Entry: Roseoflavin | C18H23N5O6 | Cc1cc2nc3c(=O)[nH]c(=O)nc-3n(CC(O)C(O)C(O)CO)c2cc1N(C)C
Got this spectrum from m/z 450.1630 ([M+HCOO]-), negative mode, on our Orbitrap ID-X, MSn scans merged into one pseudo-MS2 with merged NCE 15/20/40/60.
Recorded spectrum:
Peak: 41.9984 / 247 <CNO->, Peak: 55.0188 / 439 <C3H3O->, Peak: 59.0135 / 297 <C2H3O2->, Peak: 101.0239 / 278 <C4H5O3->, Peak: 119.0344 / 438 <C4H7O4->, Peak: 184.0514 / 165, Peak: 227.0569 / 518 <C11H7N4O2->, Peak: 242.0804 / 510, Peak: 256.0839 / 568 <C12H10N5O2->, Peak: 271.1071 / 176, Peak: 284.1151 / 477 <C14H14N5O2->, Peak: 286.1307 / 1000 <C14H16N5O2->
